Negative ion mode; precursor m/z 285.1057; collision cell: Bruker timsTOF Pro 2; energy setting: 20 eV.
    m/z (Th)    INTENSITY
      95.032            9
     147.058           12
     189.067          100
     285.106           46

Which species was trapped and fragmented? [M-H]-. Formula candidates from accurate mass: C10H21Cl2FN4 (+0.9 ppm), C14H20FO3P (-1.5 ppm), C16H15FN2O2 (+4.3 ppm); 33 CHNOPSFCl formulas within 10 ppm. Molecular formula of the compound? C16H15FN2O2. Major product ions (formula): 189.067 C10H9N2O2-; 95.032 C6H4F-. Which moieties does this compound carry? amide; benzene ring; aryl fluoride. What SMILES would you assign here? CC(=O)Nc1cccc(NC(=O)c2ccccc2F)c1C. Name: N-(3-acetamido-2-methylphenyl)-2-fluorobenzamide.
